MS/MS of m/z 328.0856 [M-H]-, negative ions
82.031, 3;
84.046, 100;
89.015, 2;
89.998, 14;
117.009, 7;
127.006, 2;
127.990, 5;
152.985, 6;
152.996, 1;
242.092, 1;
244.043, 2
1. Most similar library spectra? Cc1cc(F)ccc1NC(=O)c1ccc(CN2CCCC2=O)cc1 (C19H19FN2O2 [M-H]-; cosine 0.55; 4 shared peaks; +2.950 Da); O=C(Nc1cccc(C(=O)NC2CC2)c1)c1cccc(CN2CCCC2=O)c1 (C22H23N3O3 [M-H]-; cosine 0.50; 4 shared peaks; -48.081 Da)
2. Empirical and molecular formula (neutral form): C17H16ClN3O2
3. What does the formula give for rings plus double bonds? 11
4. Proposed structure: O=C(Nc1ccc(Cl)cn1)c1cccc(CN2CCCC2=O)c1
5. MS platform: Bruker timsTOF Pro 2
6. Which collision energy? 60 eV
7. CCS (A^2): 184.9
